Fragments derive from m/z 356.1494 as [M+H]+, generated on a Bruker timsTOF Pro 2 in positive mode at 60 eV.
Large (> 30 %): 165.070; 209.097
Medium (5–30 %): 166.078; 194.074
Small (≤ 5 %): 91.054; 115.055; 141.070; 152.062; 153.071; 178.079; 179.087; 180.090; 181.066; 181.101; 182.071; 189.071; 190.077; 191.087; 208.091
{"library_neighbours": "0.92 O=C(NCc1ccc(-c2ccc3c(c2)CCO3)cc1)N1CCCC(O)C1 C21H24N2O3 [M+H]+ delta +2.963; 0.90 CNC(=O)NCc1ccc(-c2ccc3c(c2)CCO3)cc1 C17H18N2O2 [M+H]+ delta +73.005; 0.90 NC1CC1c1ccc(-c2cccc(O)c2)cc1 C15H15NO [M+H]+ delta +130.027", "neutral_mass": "355.1420", "candidate_formulas": "C20H21NO5 (+0.4 ppm), C13H18F5N5O (-2.9 ppm), C14H19F2N7S (+8.6 ppm); 65 CHNOPSFCl formulas within 10 ppm", "formula": "C20H21NO5", "fragments": "209.097 C15H13O+; 166.078 C13H10+; 165.070 C13H9+", "smiles": "COC(C)(C(=O)O)C(=O)NCc1ccc(-c2ccc3c(c2)CCO3)cc1", "name": "2-({[4-(2,3-dihydro-1-benzofuran-5-yl)phenyl]methyl}carbamoyl)-2-methoxy-2-methylacetic acid"}
